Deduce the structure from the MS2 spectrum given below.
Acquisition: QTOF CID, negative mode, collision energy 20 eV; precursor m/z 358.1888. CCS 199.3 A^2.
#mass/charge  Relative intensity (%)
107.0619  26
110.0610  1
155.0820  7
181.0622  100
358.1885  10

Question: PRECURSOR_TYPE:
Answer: [M-H]-
Question: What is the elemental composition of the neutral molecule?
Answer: C18H25N5O3
Question: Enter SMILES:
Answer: CC(C)c1noc(C(NC(=O)Nc2ccc(C)nc2)C2CCOCC2)n1
Question: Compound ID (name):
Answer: 3-(6-methylpyridin-3-yl)-1-[(oxan-4-yl)[3-(propan-2-yl)-1,2,4-oxadiazol-5-yl]methyl]urea
